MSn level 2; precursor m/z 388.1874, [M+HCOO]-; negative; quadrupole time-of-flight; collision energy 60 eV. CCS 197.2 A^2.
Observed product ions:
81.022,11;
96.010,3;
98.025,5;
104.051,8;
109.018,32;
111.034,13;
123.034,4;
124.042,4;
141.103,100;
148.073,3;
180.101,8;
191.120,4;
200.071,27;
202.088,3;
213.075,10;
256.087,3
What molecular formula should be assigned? C19H25N3O3
Candidate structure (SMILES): NC(=O)CN(C(=O)C1CC(=O)N(Cc2ccccc2)C1)C1CCCC1
